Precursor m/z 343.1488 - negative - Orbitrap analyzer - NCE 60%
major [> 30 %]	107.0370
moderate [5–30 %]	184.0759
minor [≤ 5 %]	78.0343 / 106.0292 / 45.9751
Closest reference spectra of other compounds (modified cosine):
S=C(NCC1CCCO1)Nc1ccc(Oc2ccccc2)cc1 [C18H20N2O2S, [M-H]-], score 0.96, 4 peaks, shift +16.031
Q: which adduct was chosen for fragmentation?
[M-H]-
Exact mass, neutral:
344.1558
Formulas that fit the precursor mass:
C19H24N2O2S (+0.7 ppm), C11H28N4O4S2 (+2.6 ppm), C16H25FN2O3S (-2.7 ppm); 31 CHNOPSFCl formulas within 5 ppm
Which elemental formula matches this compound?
C19H24N2O2S
Q: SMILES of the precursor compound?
C(CNC(=S)Nc1ccc(Oc2ccccc2)cc1)COC(C)C
